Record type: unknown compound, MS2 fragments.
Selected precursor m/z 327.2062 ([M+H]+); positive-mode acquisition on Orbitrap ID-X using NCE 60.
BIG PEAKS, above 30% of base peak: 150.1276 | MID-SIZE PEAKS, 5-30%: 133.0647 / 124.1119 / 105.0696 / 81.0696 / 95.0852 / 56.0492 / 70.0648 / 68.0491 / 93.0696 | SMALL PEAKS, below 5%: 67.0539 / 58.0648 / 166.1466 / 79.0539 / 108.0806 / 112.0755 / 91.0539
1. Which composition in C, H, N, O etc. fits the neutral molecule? C20H26N2O2
2. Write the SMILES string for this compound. O=C(C1CCc2ccccc2O1)N1CC(N2CC3CCCC3C2)C1
